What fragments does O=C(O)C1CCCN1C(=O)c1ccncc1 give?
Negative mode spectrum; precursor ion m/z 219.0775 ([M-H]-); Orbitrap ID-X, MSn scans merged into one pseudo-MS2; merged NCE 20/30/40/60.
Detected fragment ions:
peak_mz | 219.0766 | 175.0870 | 147.0559 | 145.0765 | 145.0403 | 119.0611 | 117.0456 | 96.0451 | 92.0503 | 78.0347 | 66.0344 | 40.0190
Relative intensity | 1000 | 567 | 767 | 519 | 81 | 434 | 135 | 344 | 258 | 306 | 299 | 143
